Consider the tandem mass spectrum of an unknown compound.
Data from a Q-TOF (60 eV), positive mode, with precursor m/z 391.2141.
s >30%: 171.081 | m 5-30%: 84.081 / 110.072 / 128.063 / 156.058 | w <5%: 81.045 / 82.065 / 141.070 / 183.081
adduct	[M+H]+
formula	C23H26N4O2
groups	amide, methoxy, aniline nitrogen, benzene ring, piperidine
smiles	COc1ccc2cccc(CC(=O)N3CCC(N(C)c4cccnn4)CC3)c2c1
